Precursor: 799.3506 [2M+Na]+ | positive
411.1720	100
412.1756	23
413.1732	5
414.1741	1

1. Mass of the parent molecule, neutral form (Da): 388.1821
2. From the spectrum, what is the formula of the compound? C21H28N2O3S
3. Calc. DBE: 9
4. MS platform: Bruker timsTOF Pro 2
5. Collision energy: 20/40/60 eV combined
6. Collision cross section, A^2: 266.2
